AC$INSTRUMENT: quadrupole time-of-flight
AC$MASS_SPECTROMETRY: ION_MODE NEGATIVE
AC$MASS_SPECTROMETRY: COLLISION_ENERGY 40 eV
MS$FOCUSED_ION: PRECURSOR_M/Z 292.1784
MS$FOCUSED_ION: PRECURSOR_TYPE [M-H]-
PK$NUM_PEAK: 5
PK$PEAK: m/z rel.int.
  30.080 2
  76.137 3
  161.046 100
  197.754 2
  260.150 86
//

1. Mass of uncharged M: 293.1852
2. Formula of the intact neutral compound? C14H23N5O2
3. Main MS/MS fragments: 260.150 C13H18N5O-, 161.046 C7H5N4O-
4. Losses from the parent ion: CH4O (methanol) to 260.150
5. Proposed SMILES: COC1CN(C(=O)N(C)C2CCCC2)CC1c1c[nH]nn1
6. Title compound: rac-(3R,4R)-N-cyclopentyl-3-methoxy-N-methyl-4-(1H-1,2,3-triazol-4-yl)pyrrolidine-1-carboxamide
